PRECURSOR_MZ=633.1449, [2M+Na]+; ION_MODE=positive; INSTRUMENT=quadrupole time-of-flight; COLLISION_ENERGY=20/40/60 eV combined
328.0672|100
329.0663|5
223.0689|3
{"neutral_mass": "305.0776", "formula": "C15H10F3N3O"}
